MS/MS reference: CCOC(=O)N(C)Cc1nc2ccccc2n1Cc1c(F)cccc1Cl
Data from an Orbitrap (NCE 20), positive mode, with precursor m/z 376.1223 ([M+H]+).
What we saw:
| m/z | Abundance | assignment |
| :-: | :-: | :-: |
| 238.090 | 0.06 | C15H11FN2+ |
| 273.059 | 0.38 | C15H11ClFN2+ |
| 330.081 | 0.02 | C17H14ClFN3O+ |
| 333.081 | 0.03 |  |
| 376.122 | 1.00 | C19H20ClFN3O2+ |
